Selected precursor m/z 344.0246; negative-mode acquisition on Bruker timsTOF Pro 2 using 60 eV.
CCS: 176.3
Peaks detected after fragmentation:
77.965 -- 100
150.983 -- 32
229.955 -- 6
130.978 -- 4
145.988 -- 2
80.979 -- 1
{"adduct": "[M-H]-", "formula": "C11H14F3NO4S2", "groups": "carboxylic acid; sulfonamide; thiophene; trifluoromethyl", "smiles": "CC(C)C(CC(=O)O)NS(=O)(=O)c1ccc(C(F)(F)F)s1"}
